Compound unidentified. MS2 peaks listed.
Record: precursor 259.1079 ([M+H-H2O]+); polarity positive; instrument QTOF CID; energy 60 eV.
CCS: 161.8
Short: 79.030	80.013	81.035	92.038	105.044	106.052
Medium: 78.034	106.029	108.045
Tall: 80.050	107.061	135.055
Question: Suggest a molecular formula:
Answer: C14H16N2O4
Question: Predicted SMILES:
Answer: c12ccc(NC(=O)CC(C)(O)C=C)cc1OCC(=O)N2
